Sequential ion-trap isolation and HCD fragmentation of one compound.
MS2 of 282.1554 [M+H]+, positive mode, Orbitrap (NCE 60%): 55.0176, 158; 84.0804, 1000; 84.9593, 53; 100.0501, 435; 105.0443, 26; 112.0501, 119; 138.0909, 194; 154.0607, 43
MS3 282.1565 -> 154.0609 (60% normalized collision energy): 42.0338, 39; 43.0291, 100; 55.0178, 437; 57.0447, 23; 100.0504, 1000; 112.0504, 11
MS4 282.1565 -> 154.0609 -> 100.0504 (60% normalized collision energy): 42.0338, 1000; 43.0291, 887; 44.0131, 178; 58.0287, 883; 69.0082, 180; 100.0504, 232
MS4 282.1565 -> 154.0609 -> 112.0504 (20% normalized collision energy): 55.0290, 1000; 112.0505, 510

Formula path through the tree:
C12H20N5O3+ -(C6H12N2O)-> C6H8N3O2+ -(C3H2O)-> C3H6N3O+
C12H20N5O3+ -(C6H12N2O)-> C6H8N3O2+ -(C2H2O)-> C4H6N3O+
formula: C12H19N5O3
smiles: Cn1cnn(CCC(=O)N2CCCCC2C(N)=O)c1=O
